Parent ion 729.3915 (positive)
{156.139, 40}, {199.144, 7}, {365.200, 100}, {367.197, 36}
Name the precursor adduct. [2M+H]+. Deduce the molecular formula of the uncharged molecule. C20H29ClN2O2. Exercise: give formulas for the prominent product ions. 365.200 C20H30ClN2O2+, 199.144 C10H19N2O2+, 156.139 C9H18NO+. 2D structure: COCC1(C2CCC2)CN(C(=O)NC(c2ccccc2Cl)C(C)C)C1. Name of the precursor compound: N-[1-(2-chlorophenyl)-2-methylpropyl]-3-cyclobutyl-3-(methoxymethyl)azetidine-1-carboxamide. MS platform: Bruker timsTOF Pro 2. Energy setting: 40 eV. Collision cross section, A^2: 271.0.
